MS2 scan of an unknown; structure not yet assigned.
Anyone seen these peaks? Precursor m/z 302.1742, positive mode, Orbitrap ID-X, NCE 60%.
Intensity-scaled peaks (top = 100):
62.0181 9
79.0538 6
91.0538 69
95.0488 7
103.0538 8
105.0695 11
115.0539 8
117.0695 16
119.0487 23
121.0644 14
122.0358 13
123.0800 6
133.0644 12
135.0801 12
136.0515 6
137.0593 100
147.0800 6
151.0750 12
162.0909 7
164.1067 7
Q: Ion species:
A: [M+H]+
Q: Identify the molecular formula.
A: C18H23NO3
Q: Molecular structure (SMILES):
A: COC1=CCC2=C(CCNC2Cc2ccc(O)c(OC)c2)C1
